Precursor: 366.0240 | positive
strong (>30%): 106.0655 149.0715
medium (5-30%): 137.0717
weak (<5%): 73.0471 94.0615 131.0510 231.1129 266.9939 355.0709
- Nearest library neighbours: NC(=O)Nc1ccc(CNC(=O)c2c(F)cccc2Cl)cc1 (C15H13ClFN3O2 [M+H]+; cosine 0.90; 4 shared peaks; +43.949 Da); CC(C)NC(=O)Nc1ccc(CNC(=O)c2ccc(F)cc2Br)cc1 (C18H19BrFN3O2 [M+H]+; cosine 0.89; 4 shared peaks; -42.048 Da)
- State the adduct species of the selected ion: [M+H]+
- Computed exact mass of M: 365.0175
- Determine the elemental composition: C15H13BrFN3O2
- Which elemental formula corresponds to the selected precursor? C15H14BrFN3O2+
- Major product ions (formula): 149.0715 C8H9N2O+, 106.0655 C7H8N+
- Structure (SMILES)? NC(=O)Nc1ccc(CNC(=O)c2cc(F)ccc2Br)cc1
- Which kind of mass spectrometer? Bruker timsTOF Pro 2
- Which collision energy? 20 eV
- CCS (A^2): 176.3
